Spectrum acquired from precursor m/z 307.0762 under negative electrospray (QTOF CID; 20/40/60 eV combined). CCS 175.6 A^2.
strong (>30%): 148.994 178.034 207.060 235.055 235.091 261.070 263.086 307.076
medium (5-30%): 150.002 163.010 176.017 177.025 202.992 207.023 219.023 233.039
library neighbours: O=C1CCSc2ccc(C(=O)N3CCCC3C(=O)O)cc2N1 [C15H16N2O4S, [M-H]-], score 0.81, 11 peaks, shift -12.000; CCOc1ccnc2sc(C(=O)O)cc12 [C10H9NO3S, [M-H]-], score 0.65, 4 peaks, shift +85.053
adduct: [M-H]-
neutral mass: 308.0831
candidate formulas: C14H16N2O4S (+1.3 ppm), C11H20ClF3O2S (+3.3 ppm), C8H18F2N2O6S (-6.1 ppm), C14H19ClF2OS (+7.0 ppm), C11H20N2O4S2 (-9.6 ppm); 63 CHNOPSFCl formulas within 10 ppm
formula: C14H16N2O4S
precursor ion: C14H15N2O4S-
fragments: 263.086 C13H15N2O2S-, 235.055 C11H11N2O2S-, 178.034 C9H8NOS-
smiles: N(C)(C(=O)c1ccc2c(c1)NC(=O)CCS2)C(C)C(=O)O
